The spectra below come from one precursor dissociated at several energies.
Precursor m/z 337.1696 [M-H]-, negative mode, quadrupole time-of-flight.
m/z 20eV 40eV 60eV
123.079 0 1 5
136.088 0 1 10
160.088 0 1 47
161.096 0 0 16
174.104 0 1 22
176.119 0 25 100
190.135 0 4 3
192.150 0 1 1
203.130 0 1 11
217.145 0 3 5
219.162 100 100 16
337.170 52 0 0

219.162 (C12H19N4-) dominates at low energy and 176.119 (C10H14N3-) at high energy.
FRAGMENTS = 219.162 C12H19N4-, 203.130 C11H15N4-, 176.119 C10H14N3-, 174.104 C10H12N3-, 160.088 C9H10N3-
FORMULA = C16H26N4O2S
SMILES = C=CCCS(=O)(=O)N1CC(c2nc(C(C)C)n[nH]2)C(C2CC2)C1
